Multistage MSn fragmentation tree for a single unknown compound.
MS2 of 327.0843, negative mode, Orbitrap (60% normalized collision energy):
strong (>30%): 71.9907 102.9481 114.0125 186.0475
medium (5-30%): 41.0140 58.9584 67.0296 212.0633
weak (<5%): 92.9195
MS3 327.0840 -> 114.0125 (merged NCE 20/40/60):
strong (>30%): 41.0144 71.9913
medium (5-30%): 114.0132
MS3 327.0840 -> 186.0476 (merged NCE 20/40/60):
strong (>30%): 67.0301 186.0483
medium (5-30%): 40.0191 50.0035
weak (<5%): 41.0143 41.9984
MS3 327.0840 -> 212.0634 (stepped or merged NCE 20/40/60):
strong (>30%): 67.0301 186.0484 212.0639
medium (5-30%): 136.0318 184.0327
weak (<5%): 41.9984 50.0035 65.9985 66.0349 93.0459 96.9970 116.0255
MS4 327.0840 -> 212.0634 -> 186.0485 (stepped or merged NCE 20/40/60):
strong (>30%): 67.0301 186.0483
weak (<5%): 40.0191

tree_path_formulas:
C12H13F2N6OS- -(C9H9F2N3O)-> C3H4N3S-
Adduct	[M-H]-
Formula	C12H14F2N6OS
Smiles	n1c(C(F)F)cc(=O)[nH]c1N1CCN(c2nc(C)ns2)CC1
